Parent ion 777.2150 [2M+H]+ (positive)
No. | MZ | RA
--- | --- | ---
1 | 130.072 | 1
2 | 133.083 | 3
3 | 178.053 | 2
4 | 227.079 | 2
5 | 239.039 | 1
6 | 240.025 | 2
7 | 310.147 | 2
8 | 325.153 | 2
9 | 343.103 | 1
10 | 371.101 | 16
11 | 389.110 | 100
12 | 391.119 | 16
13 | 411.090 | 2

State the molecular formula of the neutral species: C20H15F3N2O3
Functional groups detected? amide; alcohol; benzene ring; trifluoromethyl
Best-matching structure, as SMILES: O=C(c1cc(-c2ccccc2C(F)(F)F)on1)N1CC(CO)c2ccccc21
Which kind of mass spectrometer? Bruker timsTOF Pro 2
Which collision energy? stepped 20/40/60 eV
Collision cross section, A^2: 255.2
